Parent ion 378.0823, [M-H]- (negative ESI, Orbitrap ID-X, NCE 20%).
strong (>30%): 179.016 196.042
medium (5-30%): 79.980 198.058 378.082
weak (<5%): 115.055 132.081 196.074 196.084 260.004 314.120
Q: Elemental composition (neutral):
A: C18H21NO4S2
Q: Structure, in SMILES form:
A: Cc1ccc(CCS(=O)(=O)NC2CS(=O)(=O)Cc3ccccc32)cc1
